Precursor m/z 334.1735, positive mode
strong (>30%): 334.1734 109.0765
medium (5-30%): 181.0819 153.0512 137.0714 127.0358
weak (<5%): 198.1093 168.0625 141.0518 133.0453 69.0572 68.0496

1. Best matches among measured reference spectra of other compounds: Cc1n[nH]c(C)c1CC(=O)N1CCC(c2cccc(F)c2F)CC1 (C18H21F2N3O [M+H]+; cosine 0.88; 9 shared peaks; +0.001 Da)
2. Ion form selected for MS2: [M+H]+
3. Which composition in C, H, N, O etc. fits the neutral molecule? C18H21F2N3O
4. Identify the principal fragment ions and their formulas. 181.0819 C11H11F2+; 168.0625 C9H8F2N+; 153.0512 C9H7F2+; 137.0714 C7H9N2O+; 127.0358 C7H5F2+; 109.0765 C6H9N2+; 69.0572 C4H7N+; 68.0496 C4H6N+
5. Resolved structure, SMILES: C(C)C1c2cc(F)c(F)cc2CCN1C(=O)Cc1c(C)n[nH]c1C
6. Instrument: Bruker timsTOF Pro 2
7. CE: stepped 20/40/60 eV
8. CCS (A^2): 186.2
